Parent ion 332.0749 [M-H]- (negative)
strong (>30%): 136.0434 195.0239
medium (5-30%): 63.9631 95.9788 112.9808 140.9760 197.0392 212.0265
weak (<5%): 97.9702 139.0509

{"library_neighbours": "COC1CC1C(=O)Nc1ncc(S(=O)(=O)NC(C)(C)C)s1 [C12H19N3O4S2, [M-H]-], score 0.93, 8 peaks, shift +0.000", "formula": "C12H19N3O4S2", "fragments": "197.0392 C8H9N2O2S-, 195.0239 C8H7N2O2S-, 136.0434 C4H10NO2S-, 95.9788 C3N2S-, 63.9631 O2S-", "groups": "amide; sulfonamide; thiazole", "smiles": "CC(C)(C)NS(=O)(=O)c1cnc(NC(=O)C2CCCO2)s1", "instrument": "Bruker timsTOF Pro 2", "collision_energy": "40 eV", "ccs": "178.4"}
